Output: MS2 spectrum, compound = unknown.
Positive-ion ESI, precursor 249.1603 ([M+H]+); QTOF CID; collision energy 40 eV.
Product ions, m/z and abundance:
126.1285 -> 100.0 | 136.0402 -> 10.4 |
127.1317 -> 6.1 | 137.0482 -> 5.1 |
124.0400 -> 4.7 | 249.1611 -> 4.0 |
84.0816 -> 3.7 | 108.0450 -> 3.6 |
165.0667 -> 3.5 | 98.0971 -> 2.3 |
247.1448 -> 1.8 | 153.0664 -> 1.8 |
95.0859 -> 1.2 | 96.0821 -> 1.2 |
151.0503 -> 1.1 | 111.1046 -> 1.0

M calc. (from [M+H]+): 249.1603 - 1.0073 = 248.1530 Da
Formula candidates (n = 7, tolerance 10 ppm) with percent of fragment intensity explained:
C14H20N2O2 +2.2 ppm, 93%
C11H21FN2O3 -2.4 ppm, 73%
C9H21ClN6 +5.6 ppm, 77%
C7H17FN8O +8.4 ppm, 7%
In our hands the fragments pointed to C14H20N2O2: +2.2 ppm, RDBE 6.
Product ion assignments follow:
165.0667 C8H9N2O2+, loss of C6H12
137.0482 C7H7NO2+, loss of C7H14N
136.0402 C7H6NO2+, loss of C7H15N
126.1285 C8H16N+, loss of C6H5NO2
124.0400 C6H6NO2+, loss of C8H15N
108.0450 C6H6NO+, loss of C8H15NO
84.0816 C5H10N+, loss of C9H11NO2
Bond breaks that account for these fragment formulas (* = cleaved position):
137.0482 *Cc1ccc(C(=O)O)cn1
136.0402 *Cc1ccc(C(=O)O)cn1
126.1285 *CN1CCCCC(C)C1
124.0400 *c1ccc(C(=O)O)cn1
This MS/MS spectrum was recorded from CC1CCCCN(Cc2ccc(C(=O)O)cn2)C1, which has the formula C14H20N2O2.
